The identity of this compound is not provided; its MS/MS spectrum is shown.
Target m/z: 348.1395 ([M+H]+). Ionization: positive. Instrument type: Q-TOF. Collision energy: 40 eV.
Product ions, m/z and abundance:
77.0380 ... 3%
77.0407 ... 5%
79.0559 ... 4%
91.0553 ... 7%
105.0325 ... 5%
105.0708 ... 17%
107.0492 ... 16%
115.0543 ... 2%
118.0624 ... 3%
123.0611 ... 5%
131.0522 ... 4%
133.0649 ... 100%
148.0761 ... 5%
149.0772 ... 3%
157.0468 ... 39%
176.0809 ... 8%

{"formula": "C19H19F2NO3", "smiles": "O=C(CCc1ccc(OC(F)F)cc1)NC1c2ccccc2CC1O", "name": "3-[4-(difluoromethoxy)phenyl]-N-(2-hydroxy-2,3-dihydro-1H-inden-1-yl)propanamide"}
